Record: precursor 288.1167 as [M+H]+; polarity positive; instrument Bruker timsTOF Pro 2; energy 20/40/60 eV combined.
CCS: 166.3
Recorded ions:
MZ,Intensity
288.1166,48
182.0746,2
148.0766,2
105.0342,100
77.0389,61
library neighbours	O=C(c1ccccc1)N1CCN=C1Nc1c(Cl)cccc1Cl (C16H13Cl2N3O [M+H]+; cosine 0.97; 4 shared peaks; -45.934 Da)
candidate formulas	C15H17N3OS (+0.7 ppm), C13H19FNO3P (+2.7 ppm), C12H15F6N (-5.0 ppm), C8H14FN9S (+6.0 ppm); 30 CHNOPSFCl formulas within 10 ppm
formula	C15H17N3OS
fragments	105.0342 C7H5O+, 77.0389 C6H5+
smiles	Cc1cnc(N2CCN(C(=O)c3ccccc3)CC2)s1
